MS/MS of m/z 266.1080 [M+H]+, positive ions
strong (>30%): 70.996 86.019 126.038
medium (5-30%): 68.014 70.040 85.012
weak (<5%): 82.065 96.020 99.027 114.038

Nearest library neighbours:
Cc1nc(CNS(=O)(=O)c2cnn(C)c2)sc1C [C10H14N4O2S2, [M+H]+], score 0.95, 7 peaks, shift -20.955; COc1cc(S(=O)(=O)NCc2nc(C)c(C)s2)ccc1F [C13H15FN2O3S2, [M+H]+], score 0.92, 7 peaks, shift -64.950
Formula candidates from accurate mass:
C11H15N5OS (+3.7 ppm), C10H17ClFN3O2 (+5.2 ppm), C9H17FN3O3P (+5.9 ppm), C6H15F4N5S (+8.7 ppm), C13H16ClN3O (+9.6 ppm); 18 CHNOPSFCl formulas within 10 ppm
From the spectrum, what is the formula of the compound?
C11H15N5OS
Tentative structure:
CCn1nncc1C(=O)NCc1nc(C)c(C)s1
MS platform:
Bruker timsTOF Pro 2
CE:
60 eV
